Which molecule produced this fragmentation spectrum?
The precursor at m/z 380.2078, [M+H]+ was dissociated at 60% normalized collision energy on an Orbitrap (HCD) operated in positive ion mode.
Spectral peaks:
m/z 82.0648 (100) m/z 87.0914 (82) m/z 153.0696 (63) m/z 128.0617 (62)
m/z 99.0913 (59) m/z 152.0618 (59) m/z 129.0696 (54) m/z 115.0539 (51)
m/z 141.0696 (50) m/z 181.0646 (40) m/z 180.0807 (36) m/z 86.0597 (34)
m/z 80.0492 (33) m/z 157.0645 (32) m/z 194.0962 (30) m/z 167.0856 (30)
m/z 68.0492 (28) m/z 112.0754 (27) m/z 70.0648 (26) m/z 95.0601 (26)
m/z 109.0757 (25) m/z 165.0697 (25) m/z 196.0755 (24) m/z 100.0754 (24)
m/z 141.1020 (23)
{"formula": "C21H25N5O2", "smiles": "CC(=O)N1CCN(Cc2cn(CCOc3cccc4ccccc34)nn2)CC1", "name": "1-[4-({1-[2-(naphthalen-1-yloxy)ethyl]-1H-1,2,3-triazol-4-yl}methyl)piperazin-1-yl]ethan-1-one"}
